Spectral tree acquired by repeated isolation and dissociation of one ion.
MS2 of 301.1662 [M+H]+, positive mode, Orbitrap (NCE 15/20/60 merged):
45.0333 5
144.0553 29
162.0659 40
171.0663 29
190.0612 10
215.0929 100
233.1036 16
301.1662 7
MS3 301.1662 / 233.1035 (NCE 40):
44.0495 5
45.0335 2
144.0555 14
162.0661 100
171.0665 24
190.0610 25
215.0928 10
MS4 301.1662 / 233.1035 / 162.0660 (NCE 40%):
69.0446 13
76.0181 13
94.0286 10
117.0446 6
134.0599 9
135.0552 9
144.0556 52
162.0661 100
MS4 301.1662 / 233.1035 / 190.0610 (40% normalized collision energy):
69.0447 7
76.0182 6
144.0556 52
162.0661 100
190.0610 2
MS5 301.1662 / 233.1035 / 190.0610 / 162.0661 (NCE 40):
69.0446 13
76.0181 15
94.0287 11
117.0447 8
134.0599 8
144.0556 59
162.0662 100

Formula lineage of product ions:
C16H21N4O2+, minus C5H8 gives C11H13N4O2+, minus C2H5N gives C9H8N3O2+, minus CO gives C8H8N3O+
From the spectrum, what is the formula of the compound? C16H20N4O2
Candidate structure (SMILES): CCC1(C)COCCN1C(=O)c1cc(-n2cccn2)ccn1
